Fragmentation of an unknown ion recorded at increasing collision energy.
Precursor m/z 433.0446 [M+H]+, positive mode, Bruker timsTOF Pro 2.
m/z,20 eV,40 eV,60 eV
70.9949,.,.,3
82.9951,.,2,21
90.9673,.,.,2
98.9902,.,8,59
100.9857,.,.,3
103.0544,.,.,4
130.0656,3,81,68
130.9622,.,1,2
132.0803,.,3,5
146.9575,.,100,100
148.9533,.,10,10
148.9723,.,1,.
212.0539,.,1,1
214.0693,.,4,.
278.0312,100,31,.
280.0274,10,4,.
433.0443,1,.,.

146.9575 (C4H3O2S2+) becomes the base peak at high energy, while 278.0312 (C13H12NO2S2+) holds that role at low energy.
{"fragments": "278.0312 C13H12NO2S2+, 146.9575 C4H3O2S2+, 130.0656 C9H8N+, 82.9951 C4H3S+", "formula": "C20H17ClN2O3S2", "smiles": "O=C(Nc1ccccc1Cl)C1Cc2ccccc2CN1S(=O)(=O)c1cccs1", "name": "N-(2-chlorophenyl)-2-(thiophene-2-sulfonyl)-1,2,3,4-tetrahydroisoquinoline-3-carboxamide"}
